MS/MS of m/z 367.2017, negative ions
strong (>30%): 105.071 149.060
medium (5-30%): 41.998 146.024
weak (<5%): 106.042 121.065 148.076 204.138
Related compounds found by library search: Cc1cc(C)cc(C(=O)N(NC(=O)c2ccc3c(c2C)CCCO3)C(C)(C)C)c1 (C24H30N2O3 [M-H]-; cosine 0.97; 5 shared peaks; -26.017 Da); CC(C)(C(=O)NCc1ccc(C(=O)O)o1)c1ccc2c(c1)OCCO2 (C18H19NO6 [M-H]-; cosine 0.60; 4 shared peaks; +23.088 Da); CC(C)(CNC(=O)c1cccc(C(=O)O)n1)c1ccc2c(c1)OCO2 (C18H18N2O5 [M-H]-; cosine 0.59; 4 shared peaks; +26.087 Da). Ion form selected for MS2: [M-H]-. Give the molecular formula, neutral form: C22H28N2O3. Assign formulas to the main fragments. 149.060 C9H9O2-, 146.024 C8H4NO2-, 121.065 C8H9O-, 105.071 C8H9-, 41.998 CNO-. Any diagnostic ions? 41.998 = cyanate. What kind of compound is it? Benzoic acids and derivatives. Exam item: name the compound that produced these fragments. Methoxyfenozide. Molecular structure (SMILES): COc1cccc(C(=O)NN(C(=O)c2cc(C)cc(C)c2)C(C)(C)C)c1C. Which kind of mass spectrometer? Orbitrap ID-X. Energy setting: NCE 60%.
